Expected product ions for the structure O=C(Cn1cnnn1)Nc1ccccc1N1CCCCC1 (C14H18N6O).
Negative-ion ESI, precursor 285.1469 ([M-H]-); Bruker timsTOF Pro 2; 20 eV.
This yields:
175.1245 (26, C11H15N2-), 257.1411 (100)
